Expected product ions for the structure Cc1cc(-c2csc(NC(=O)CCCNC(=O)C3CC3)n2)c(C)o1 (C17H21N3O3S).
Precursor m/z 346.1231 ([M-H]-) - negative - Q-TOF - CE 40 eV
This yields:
msms <- data.frame(productMz = c(117.047, 124.077, 135.057, 151.033, 152.072, 159.057, 166.034, 193.044),
  h = c(5, 21, 4, 64, 10, 37, 10, 100),
  ion = c(NA, "C7H10NO-", "C7H7N2O-", "C7H7N2S-", "C8H10NO2-", NA, "C8H8NOS-", "C9H9N2OS-"))
CCS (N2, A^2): 187.1
